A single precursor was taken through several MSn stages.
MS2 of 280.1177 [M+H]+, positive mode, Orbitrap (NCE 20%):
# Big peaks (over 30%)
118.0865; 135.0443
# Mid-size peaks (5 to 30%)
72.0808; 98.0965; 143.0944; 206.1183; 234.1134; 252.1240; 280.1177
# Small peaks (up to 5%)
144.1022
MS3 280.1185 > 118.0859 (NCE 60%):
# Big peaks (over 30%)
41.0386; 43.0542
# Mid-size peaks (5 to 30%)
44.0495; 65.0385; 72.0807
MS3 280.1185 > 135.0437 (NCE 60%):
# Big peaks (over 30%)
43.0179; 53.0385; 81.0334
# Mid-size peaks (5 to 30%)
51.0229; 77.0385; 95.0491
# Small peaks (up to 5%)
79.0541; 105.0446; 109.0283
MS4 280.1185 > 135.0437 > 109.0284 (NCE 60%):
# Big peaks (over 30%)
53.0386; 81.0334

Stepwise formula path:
C14H18NO5+ -(C9H6O3)-> C5H12NO2+
C14H18NO5+ -(C6H11NO3)-> C8H7O2+ -(C2H2)-> C6H5O2+
formula	C14H17NO5
smiles	CCCN(CC(=O)O)C(=O)C1COc2ccccc2O1
